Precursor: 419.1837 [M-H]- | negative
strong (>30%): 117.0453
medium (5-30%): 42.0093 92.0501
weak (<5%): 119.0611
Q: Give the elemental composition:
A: C22H24N6O3
Q: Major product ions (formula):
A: 92.0501 C6H6N-
Q: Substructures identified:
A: amide, lactam, methoxy, benzene ring
Q: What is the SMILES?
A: COc1ccc(C2C(C(=O)NCc3nnnn3-c3ccccc3)CCC(=O)N2C)cc1
Q: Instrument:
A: Orbitrap ID-X
Q: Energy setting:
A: NCE 60%
